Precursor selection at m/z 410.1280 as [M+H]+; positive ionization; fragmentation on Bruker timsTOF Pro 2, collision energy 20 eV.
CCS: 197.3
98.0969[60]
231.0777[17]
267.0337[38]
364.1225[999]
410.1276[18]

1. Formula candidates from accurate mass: C19H23NO7S (+2.9 ppm), C12H24ClN9OS2 (-6.5 ppm), C10H22F3N7O3S2 (+7.2 ppm); 178 CHNOPSFCl formulas within 10 ppm
2. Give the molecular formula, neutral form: C19H23NO7S
3. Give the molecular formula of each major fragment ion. 364.1225 C18H22NO5S+; 267.0337 C12H11O5S+; 98.0969 C6H12N+
4. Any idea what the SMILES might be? CCOC(=O)c1oc2ccc(S(=O)(=O)N3CCCCCC3C(=O)O)cc2c1C
5. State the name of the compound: 1-{[2-(ethoxycarbonyl)-3-methyl-1-benzofuran-5-yl]sulfonyl}azepane-2-carboxylic acid
